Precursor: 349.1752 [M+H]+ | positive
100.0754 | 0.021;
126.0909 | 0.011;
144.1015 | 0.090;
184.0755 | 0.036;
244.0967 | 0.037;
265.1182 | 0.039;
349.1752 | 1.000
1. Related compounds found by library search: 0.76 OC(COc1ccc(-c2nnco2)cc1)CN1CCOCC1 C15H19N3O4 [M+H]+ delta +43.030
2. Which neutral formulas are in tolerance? C11H27ClF2N6S (+1.4 ppm), C18H24N2O5 (-1.7 ppm), C10H26ClFN6O4 (-2.5 ppm); 25 CHNOPSFCl formulas within 5 ppm
3. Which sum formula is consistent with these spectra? C18H24N2O5
4. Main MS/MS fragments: 244.0967 C14H14NO3+, 184.0755 C12H10NO+, 144.1015 C7H14NO2+
5. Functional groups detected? ester; alcohol; methoxy; tertiary amine; benzene ring; indole; morpholine
6. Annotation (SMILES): COC(=O)Cc1c[nH]c2ccc(OCC(O)CN3CCOCC3)cc12
7. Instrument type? Orbitrap ID-X
8. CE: NCE 20
